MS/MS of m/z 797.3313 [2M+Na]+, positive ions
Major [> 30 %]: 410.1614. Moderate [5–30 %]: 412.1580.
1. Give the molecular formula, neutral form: C21H26ClN3O2
2. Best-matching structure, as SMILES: O=C(NCC(C1CC1)C1CC1)C1CCN(c2noc3ccc(Cl)cc23)CC1
3. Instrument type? Bruker timsTOF Pro 2
4. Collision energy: 60 eV
5. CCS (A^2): 275.8
